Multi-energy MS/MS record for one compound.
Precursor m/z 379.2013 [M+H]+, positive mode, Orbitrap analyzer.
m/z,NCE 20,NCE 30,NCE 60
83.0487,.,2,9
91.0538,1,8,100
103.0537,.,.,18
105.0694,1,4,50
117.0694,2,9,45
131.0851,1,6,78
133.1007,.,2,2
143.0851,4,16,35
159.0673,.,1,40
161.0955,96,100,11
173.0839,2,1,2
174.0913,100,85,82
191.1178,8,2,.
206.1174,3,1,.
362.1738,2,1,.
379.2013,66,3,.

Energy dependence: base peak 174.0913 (C11H12NO+) at low CE -> 91.0538 (C7H7+) at high CE.
{"formula": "C23H26N2O3", "smiles": "c1ccccc1C1(C(=O)NCCc2c[nH]c3ccc(OC)cc23)CCOCC1"}
